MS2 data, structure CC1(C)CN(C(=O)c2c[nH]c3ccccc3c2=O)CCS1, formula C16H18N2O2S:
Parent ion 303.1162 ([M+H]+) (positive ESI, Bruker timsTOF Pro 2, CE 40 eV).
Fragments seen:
  172.040, int 100 C10H6NO2+
  132.085, int 16 C6H14NS+
  144.045, int 11 C9H6NO+
  116.050, int 9 C8H6N+
  72.081, int 5 C4H10N+
  128.050, int 4 C9H6N+
Collision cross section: 170.1
